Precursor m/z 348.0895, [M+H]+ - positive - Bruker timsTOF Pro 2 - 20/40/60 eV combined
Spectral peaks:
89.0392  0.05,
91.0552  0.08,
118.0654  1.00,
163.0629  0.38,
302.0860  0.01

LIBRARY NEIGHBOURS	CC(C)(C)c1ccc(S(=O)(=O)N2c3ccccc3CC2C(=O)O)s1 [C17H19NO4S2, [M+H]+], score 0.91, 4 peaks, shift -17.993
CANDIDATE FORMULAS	C12H24Cl2NO4P (+0.6 ppm), C17H17NO5S (-1.5 ppm), C12H21Cl2F2N3S (+6.0 ppm), C16H9F4N5 (+8.1 ppm), C15H14FN5O2S (-8.6 ppm); 85 CHNOPSFCl formulas within 10 ppm
FORMULA	C17H17NO5S
FRAGMENTS	163.0629 C9H9NO2+; 118.0654 C8H8N+; 91.0552 C7H7+; 89.0392 C7H5+
DIAGNOSTIC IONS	91.0552 = benzyl/tropylium
GROUPS	carboxylic acid, methoxy, aniline nitrogen, sulfonamide, benzene ring
SMILES	COCc1ccc(S(=O)(=O)N2c3ccccc3CC2C(=O)O)cc1
